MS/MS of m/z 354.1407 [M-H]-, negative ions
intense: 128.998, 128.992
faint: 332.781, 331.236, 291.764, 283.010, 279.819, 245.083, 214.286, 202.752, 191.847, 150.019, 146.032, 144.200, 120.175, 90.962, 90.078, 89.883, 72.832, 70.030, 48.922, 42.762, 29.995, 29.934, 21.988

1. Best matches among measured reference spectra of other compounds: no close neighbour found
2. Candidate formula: C17H23ClFN3O2
3. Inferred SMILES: CC(C)(C)NC(=O)N1CCC(NC(=O)c2ccc(F)c(Cl)c2)CC1
4. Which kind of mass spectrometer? Bruker timsTOF Pro 2
5. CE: 60 eV
6. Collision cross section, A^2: 196.1
